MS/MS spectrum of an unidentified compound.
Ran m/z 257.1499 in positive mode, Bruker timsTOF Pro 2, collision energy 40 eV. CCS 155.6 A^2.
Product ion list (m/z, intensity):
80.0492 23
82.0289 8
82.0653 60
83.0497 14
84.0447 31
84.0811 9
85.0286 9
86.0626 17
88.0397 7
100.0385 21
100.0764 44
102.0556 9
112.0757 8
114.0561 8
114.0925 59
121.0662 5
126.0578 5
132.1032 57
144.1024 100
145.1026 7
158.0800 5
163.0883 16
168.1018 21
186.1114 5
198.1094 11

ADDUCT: [M+H]+
FORMULA: C12H20N2O4
SMILES: COC1CC(CO)N(C(=O)C2CN(C(C)=O)C2)C1
